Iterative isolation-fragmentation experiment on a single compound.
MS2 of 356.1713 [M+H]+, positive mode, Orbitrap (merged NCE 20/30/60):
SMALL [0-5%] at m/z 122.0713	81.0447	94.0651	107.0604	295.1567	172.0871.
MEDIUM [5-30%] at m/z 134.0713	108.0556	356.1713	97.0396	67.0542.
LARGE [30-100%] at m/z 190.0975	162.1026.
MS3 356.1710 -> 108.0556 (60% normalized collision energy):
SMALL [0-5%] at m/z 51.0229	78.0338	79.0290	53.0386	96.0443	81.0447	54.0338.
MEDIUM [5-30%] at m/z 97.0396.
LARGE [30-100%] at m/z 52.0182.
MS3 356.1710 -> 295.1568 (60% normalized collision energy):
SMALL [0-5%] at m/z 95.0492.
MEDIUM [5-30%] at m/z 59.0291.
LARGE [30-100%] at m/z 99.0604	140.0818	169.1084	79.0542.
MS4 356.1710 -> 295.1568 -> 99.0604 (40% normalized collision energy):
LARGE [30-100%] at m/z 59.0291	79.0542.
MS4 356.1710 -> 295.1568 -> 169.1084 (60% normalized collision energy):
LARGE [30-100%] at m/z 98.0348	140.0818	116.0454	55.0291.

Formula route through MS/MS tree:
C18H22N5O3+ -(C13H16N2O3)-> C5H6N3+
C18H22N5O3+ -(CH3NO2)-> C17H19N4O+
Q: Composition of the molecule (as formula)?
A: C18H21N5O3
Q: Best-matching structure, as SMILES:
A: COC(=O)Nc1ccc(NC(=O)C2CCCN(c3cnccn3)C2)cc1
